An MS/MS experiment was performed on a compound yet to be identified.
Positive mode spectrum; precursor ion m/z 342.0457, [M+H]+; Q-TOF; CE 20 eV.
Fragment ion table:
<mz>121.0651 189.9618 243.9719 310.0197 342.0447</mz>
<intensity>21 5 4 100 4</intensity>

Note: [M+H]+ assumed; M = 342.0457 - 1.0073 = 341.0384 Da.
The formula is C13H16BrN3O3 (+2.7 ppm, RDBE 7).
Explained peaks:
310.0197 C12H13BrN3O2+, loss of methanol (CH4O)
243.9719 C7H7BrN3O2+, loss of C6H10O
189.9618 C4H5BrN3O+, loss of C9H12O2
121.0651 C8H9O+, loss of C5H8BrN3O2
Substructures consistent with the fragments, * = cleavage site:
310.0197 *C(=O)C1C2CCC(C2)C1NC(=O)c1[nH]ncc1Br
189.9618 *NC(=O)c1[nH]ncc1Br
121.0651 *C(=O)C1C2CCC(C2)C1*
Best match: COC(=O)C1C2CCC(C2)C1NC(=O)c1[nH]ncc1Br [C13H16BrN3O3]
